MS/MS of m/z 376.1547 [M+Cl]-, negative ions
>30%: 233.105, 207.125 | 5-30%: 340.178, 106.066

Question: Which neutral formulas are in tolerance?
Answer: C18H23N5O2 (+0.4 ppm), C10H25ClFN9O (-0.5 ppm), C12H29Cl2N7 (-2.5 ppm), C16H28N3O3P (-4.5 ppm); 30 CHNOPSFCl formulas within 10 ppm
Question: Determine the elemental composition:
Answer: C18H23N5O2
Question: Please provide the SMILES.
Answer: Cc1nccc(NC2COCCC2NC(=O)Cc2cnccc2C)n1
Question: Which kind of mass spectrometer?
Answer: Bruker timsTOF Pro 2
Question: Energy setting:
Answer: 40 eV
Question: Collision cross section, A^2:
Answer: 191.0
